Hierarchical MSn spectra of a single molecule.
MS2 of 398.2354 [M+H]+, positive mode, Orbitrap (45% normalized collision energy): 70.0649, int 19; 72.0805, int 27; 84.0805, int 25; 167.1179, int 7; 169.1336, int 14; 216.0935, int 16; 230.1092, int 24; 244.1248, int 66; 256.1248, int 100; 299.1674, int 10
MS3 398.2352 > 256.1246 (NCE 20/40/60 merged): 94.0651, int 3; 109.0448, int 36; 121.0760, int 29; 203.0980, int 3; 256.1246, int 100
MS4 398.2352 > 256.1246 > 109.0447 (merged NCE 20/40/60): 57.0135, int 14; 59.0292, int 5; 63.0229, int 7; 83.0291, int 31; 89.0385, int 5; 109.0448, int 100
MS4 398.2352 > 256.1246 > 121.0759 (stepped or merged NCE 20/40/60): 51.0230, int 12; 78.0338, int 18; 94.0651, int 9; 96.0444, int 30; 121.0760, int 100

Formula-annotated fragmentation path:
C22H29FN5O+ -(C7H14N2O)-> C15H15FN3+ -(C8H9N3)-> C7H6F+
C22H29FN5O+ -(C7H14N2O)-> C15H15FN3+ -(C8H6FN)-> C7H9N2+
Q: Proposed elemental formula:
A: C22H28FN5O
Q: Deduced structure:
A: C1CCN(C(=O)CN2CCCN(c3ccnc(Cc4ccc(F)cc4)n3)CC2)C1
